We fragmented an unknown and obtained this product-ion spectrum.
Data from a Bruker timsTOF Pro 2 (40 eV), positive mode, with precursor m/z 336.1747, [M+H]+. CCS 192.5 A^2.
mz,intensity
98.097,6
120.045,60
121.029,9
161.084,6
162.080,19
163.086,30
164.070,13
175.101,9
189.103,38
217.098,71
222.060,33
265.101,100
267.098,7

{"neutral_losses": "C4H9N (pyrrolidine) to 265.101", "formula": "C17H25N3O2S", "smiles": "CSC(C)C(=O)Nc1ccc(C(=O)NCCN2CCCC2)cc1"}
